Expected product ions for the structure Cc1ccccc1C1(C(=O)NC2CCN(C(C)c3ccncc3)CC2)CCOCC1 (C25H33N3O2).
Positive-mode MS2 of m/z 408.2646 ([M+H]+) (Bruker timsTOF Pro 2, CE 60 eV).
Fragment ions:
S, above 30% of base peak: m/z 91.0549; 105.0704; 106.0667; 117.0704; 119.0861; 131.0861; 142.0782; 145.1016
M, 5-30%: m/z 77.0393; 78.0349; 79.0545; 80.0504; 83.0503; 94.0656; 115.0547; 129.0708; 130.0779; 141.0706; 157.1016
W, below 5%: m/z 175.1118
Ion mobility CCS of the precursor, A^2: 201.2
